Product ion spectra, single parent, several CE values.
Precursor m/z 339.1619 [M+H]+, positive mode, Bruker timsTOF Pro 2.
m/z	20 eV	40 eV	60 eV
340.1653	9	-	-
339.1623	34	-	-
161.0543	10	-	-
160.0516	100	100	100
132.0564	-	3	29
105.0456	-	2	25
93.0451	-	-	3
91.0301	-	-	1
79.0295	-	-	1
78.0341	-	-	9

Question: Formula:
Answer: C19H19FN4O
Question: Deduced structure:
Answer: Cc1ccn2ncc(C(=O)N3CCCC3Cc3cccc(F)c3)c2n1
